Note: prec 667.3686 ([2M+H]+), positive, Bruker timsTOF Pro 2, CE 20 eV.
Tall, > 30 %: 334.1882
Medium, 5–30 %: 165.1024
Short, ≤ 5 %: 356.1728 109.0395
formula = C16H23N5O3
groups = amide, morpholine, pyrazole
smiles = CCCCn1ncc(C(=O)N2CCOCC2c2nnc(C)o2)c1C
